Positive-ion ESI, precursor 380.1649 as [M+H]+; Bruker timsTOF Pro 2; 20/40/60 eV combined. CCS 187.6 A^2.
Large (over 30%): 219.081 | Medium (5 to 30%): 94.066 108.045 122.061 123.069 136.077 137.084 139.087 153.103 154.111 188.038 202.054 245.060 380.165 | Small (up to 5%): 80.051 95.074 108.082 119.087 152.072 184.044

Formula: C18H25N3O4S
Smiles: N(CCc1cccc(C)c1)C(=O)N1CC2(C1)C(C(=O)NC)CCS2(=O)=O
